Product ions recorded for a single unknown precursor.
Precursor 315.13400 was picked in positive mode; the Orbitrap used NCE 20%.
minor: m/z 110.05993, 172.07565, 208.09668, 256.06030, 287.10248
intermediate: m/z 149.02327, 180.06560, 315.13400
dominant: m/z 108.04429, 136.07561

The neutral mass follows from [M+H]+ as 315.13400 - 1.0073 = 314.1267 Da.
Mass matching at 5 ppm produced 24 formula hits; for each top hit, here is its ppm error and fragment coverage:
C17H18N2O4 +0.2 ppm, 100%
C15H20F2N2OS +0.9 ppm, 100%
C14H19FN2O5 -3.4 ppm, 97%
C11H19N6O3P +3.5 ppm, 98%
Tie-break: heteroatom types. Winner C17H18N2O4 (+0.2 ppm, RDBE 10); runner-up C15H20F2N2OS needs more element kinds.
Fragment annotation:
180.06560 C9H10NO3+, loss of C8H9NO
149.02327 C8H5O3+, loss of C9H14N2O
136.07561 C8H10NO+, loss of C9H9NO3
108.04429 C6H6NO+, loss of C11H13NO3
Identification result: N-[(2-ETHOXYPYRIDIN-3-YL)METHYL]-N-METHYL-2H-1,3-BENZODIOXOLE-5-CARBOXAMIDE (C17H18N2O4) with SMILES O(CC)c1ncccc1CN(C)C(=O)c1ccc2c(c1)OCO2.
